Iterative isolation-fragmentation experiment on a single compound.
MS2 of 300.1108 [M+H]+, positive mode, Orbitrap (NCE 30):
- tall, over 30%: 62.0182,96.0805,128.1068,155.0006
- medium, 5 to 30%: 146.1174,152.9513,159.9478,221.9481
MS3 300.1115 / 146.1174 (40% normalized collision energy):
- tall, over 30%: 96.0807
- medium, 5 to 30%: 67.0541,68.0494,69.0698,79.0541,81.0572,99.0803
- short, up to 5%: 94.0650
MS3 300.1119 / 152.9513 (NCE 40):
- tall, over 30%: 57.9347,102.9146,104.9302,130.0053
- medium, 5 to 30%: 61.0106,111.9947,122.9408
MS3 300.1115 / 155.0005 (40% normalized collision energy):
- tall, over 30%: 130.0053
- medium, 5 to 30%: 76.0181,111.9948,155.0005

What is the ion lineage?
C13H19ClN3O3+, minus C6H3ClN2O gives C7H16NO2+
C13H19ClN3O3+, minus C7H15NO2 gives C6H4ClN2O+
Neutral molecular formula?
C13H18ClN3O3
Structure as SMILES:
COCC1(O)CCN(C(=O)Nc2ccc(Cl)cn2)CC1
